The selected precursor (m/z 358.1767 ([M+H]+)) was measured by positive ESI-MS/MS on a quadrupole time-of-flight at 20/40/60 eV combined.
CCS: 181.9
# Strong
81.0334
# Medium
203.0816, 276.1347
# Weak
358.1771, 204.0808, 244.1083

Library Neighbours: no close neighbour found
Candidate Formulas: C19H23N3O4 (+1.6 ppm), C14H24ClN7O2 (+4.0 ppm), C12H28FN5O2S2 (+7.2 ppm), C16H24F5NO2 (-9.2 ppm); 55 CHNOPSFCl formulas within 10 ppm
Formula: C19H23N3O4
Fragments: 276.1347 C14H18N3O3+; 203.0816 C11H11N2O2+; 81.0334 C5H5O+
Smiles: CCCc1noc2nc(C)cc(C(=O)N(CCOC)Cc3ccco3)c12
